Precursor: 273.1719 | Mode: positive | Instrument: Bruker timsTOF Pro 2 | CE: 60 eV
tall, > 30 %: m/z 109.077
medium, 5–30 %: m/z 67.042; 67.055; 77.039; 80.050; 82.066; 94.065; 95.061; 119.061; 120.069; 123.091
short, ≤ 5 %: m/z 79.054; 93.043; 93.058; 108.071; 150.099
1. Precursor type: [M+H]+
2. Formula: C15H20N4O
3. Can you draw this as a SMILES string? Cn1ncc2c1CCCN(C(=O)CC1(C#N)CCC1)C2
